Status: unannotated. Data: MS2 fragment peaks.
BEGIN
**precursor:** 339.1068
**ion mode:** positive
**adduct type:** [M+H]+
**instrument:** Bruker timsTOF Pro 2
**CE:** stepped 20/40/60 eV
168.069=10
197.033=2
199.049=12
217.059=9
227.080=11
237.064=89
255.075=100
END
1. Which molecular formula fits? C15H13F3N4O2
2. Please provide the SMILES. Cc1nnc(C2CC(O)CN2c2ccc(C(F)(F)F)cc2C#N)o1
3. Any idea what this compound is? 2-[(2R,4R)-4-hydroxy-2-(5-methyl-1,3,4-oxadiazol-2-yl)pyrrolidin-1-yl]-5-(trifluoromethyl)benzonitrile
